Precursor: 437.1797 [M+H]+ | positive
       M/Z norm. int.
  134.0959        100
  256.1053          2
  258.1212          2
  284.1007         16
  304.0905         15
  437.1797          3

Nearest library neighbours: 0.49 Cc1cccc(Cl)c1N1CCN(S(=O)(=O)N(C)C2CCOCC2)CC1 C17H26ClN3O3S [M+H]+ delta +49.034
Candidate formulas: C21H23F3N4O3 (+0.5 ppm), C15H25FN6O8 (+1.5 ppm), C17H33N4O3PS2 (-1.7 ppm); 100 CHNOPSFCl formulas within 5 ppm
Provide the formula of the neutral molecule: C21H23F3N4O3
Main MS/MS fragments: 304.0905 C12H13F3N3O3+; 134.0959 C9H12N+
2D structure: Cc1ccc(N2CC(C(=O)N3CCC(c4nnc(C(F)(F)F)o4)CC3)CC2=O)cc1C
Instrument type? Orbitrap ID-X
Energy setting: 30% (normalized)
